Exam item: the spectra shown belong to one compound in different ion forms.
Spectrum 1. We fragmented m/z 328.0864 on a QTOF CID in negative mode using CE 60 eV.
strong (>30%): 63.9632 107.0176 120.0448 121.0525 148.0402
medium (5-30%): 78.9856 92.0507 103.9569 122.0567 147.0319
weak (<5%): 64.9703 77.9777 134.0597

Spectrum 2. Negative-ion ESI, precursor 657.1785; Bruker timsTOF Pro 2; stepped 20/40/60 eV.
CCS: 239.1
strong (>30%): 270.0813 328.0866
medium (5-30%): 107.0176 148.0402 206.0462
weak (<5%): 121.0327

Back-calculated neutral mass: 329.0937 from 328.0864 as [M-H]-, 329.0929 from 657.1785 as [2M-H]-.
Formula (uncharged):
C14H19NO6S
Write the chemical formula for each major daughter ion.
from the [2M-H]- precursor, 328.0866 C14H18NO6S-, 270.0813 C12H16NO4S-, 206.0462 C10H8NO4-, 148.0402 C8H6NO2-, 107.0176 C3H7O2S-
Structure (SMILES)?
Cc1cc(OCC(=O)O)ccc1NC(=O)CS(=O)(=O)C(C)C
Record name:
2-{3-methyl-4-[2-(propane-2-sulfonyl)acetamido]phenoxy}acetic acid
